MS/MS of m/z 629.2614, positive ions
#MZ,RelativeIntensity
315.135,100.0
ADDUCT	[2M+H]+
FORMULA	C17H18N2O4
FRAGMENTS	315.135 C17H19N2O4+
INSTRUMENT	Bruker timsTOF Pro 2
COLLISION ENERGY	40 eV
CCS	245.2
